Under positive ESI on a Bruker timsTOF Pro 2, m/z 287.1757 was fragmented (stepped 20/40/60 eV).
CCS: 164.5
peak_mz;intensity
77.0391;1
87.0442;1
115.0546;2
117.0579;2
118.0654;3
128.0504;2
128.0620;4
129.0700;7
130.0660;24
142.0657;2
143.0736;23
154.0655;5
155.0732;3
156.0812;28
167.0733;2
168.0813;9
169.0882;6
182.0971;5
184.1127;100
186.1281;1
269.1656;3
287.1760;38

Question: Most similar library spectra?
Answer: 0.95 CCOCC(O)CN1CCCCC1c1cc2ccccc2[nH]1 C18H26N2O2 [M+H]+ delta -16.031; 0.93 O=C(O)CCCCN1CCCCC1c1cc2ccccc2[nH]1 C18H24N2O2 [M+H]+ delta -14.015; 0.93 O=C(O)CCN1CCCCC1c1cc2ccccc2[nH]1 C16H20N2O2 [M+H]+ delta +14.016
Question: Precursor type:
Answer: [M+H]+
Question: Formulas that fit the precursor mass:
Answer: C17H22N2O2 (+1.0 ppm), C12H25F3N2S (-2.2 ppm), C14H23FN2O3 (-3.0 ppm); 16 CHNOPSFCl formulas within 10 ppm
Question: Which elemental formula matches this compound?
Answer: C17H22N2O2
Question: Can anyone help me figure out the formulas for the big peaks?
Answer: 184.1127 C13H14N+; 168.0813 C12H10N+; 156.0812 C11H10N+; 143.0736 C10H9N+; 130.0660 C9H8N+
Question: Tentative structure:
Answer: O=C(O)CCCN1CCCCC1c1cc2ccccc2[nH]1
